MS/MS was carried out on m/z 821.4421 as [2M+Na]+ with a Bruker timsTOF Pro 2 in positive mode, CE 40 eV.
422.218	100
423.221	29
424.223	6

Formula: C21H29N5O3
